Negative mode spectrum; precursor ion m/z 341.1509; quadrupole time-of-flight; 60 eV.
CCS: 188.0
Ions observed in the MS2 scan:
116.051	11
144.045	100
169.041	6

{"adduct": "[M-H]-", "neutral_mass": "342.1580", "candidate_formulas": "C11H24ClFN6O3 (-0.2 ppm), C19H22N2O4 (+0.6 ppm), C19H25ClF2O (+5.8 ppm), C16H32Cl2OS (+9.0 ppm); 58 CHNOPSFCl formulas within 10 ppm", "formula": "C19H22N2O4", "smiles": "CCOC(=O)C1(NC(=O)c2cc3ccccc3c(=O)[nH]2)CCCCC1"}
